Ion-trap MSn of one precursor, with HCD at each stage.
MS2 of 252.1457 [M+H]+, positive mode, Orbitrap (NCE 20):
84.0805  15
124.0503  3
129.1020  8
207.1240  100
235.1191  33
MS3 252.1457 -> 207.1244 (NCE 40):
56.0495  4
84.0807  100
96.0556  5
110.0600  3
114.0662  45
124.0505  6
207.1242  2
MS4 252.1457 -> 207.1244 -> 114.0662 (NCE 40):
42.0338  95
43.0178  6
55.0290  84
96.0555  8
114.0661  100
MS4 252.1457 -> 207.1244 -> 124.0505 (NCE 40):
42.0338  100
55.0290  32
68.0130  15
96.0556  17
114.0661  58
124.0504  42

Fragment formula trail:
C11H18N5O2+ -(CH3NO)-> C10H15N4O+ -(C5H9N)-> C5H6N3O+
{"formula": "C11H17N5O2", "smiles": "N1(C(=O)Cc2n[nH]c(C)n2)CCCCC1C(N)=O"}
